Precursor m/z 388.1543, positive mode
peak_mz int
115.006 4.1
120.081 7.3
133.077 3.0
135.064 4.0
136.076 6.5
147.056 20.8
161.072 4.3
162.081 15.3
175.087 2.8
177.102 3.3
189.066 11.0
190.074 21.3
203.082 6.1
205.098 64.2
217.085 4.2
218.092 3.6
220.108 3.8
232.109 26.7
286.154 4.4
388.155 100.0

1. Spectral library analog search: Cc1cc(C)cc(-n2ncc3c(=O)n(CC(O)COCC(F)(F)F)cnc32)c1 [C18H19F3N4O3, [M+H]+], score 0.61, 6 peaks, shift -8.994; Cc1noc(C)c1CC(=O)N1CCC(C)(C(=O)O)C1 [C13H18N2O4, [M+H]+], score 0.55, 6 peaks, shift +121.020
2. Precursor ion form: [M+H]+
3. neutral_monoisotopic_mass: 387.1462
4. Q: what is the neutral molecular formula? C19H22ClN5O2
5. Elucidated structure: Cc1noc2nc(C(C)C)cc(C(=O)N3CCC(n4cc(Cl)cn4)CC3)c12
6. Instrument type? Bruker timsTOF Pro 2
7. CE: 20/40/60 eV combined
8. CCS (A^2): 197.3
